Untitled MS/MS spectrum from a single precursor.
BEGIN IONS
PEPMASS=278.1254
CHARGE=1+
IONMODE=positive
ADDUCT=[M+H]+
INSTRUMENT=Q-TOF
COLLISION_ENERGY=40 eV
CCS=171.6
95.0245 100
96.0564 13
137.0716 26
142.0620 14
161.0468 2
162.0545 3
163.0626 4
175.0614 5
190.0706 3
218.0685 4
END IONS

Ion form [M+H]+; neutral M computed as 278.1254 - 1.0073 = 277.1181.
Against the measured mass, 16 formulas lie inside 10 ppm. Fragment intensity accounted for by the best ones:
C9H16FN5O4 -1.8 ppm, 94%
C12H15N5O3 +2.3 ppm, 100%
C10H20N3O4P -3.7 ppm, 97%
C7H16ClN9O +5.4 ppm, 98%
The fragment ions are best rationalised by C12H15N5O3 (delta +2.3 ppm, RDBE 8).
Taking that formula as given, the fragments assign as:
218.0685 C9H8N5O2+, loss of C3H8O
175.0614 C8H7N4O+, loss of C4H9NO2
142.0620 C5H8N3O2+, loss of C7H8N2O
137.0716 C7H9N2O+, loss of C5H7N3O2
96.0564 C4H6N3+, loss of C8H10N2O3
95.0245 C4H3N2O+, loss of C8H13N3O2
Proposed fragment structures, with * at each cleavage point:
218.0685 *C(=O)Cn1cc(NC(=O)c2ccnn2*)cn1
142.0620 *Nc1cnn(CC(=O)O)c1
137.0716 *C(=O)c1ccnn1CCC
96.0564 *Cn1cc(N*)cn1
Verdict: N(C(=O)c1ccnn1CCC)c1cnn(CC(=O)O)c1 (formula C12H15N5O3).
Some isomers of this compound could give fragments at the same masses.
